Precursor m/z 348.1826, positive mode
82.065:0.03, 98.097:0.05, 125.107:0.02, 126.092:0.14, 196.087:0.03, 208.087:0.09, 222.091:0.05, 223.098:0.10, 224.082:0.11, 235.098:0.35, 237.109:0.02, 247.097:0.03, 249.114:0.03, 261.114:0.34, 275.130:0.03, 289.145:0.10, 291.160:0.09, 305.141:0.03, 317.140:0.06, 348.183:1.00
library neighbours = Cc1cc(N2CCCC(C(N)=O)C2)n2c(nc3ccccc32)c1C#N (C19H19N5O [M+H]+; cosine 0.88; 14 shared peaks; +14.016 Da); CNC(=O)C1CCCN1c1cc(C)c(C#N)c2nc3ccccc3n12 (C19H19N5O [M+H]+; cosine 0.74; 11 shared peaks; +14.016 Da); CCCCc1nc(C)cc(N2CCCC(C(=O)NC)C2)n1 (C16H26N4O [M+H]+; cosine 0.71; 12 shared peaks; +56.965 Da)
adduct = [M+H]+
neutral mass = 347.1746
candidate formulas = C20H21N5O (+2.1 ppm), C9H24ClF2N9O (-2.1 ppm), C11H28Cl2FN7 (-4.0 ppm); 40 CHNOPSFCl formulas within 10 ppm
formula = C20H21N5O
groups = amide, nitrile, benzene ring, pyridine, piperidine, imidazole
smiles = CNC(=O)C1CCCN(c2cc(C)c(C#N)c3nc4ccccc4n23)C1
instrument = Bruker timsTOF Pro 2
collision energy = 40 eV
ccs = 182.6
